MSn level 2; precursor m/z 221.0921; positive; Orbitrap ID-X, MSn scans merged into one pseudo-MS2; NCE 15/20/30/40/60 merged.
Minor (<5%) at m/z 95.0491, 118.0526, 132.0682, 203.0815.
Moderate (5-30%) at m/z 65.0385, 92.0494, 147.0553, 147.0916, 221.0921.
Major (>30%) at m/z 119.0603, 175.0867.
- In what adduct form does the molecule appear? [M+H]+
- Predicted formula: C11H12N2O3
- MS2 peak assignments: 175.0867 C10H11N2O+, 147.0916 C9H11N2+, 147.0553 C8H7N2O+, 119.0603 C7H7N2+
- Annotated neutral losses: CH2O2 (formic acid (or H2O + CO)) to 175.0867
- Functional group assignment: carboxylic acid, benzene ring, imidazole
- What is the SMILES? CCn1c(=O)n(CC(=O)O)c2ccccc21
